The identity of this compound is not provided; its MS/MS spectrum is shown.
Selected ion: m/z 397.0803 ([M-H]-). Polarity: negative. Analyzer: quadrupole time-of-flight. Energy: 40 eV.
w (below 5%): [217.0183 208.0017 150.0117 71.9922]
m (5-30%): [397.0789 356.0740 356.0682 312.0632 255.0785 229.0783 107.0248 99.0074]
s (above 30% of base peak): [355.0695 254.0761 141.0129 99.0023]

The [M-H]- assignment implies a neutral mass of 397.0803 + 1.0073 = 398.0876 Da.
220 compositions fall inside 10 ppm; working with C19H18N4O2S2 (+1.2 ppm; RDBE 13).
Assigned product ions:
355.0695 C17H15N4OS2-, loss of ketene (C2H2O)
312.0632 C16H14N3S2-, loss of C3H3NO2
208.0017 C8H6N3S2-, loss of C11H11NO2
141.0129 C5H5N2OS-, loss of C14H12N2OS
99.0023 C3H3N2S-, loss of C16H14N2O2S
Suggested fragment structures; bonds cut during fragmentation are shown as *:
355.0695 *Nc1nc(C(=O)Nc2nc3c(s2)CC(c2ccccc2)CC3)cs1
141.0129 *c1csc(NC(C)=O)n1
99.0023 *Nc1nc(*)cs1
Final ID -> CC(=O)Nc1nc(C(=O)Nc2nc3c(s2)CC(c2ccccc2)CC3)cs1 | C19H18N4O2S2
